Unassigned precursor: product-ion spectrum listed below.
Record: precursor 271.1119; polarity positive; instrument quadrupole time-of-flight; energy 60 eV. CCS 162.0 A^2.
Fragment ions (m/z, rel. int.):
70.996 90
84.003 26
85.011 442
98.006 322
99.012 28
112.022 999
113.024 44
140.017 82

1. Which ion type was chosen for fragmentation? [M+H]+
2. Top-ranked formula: C12H18N2O3S
3. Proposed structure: C(=O)(CCc1cscn1)NC(C)(C)CCC(=O)O
4. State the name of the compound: 4-methyl-4-[3-(1,3-thiazol-4-yl)propanamido]pentanoic acid
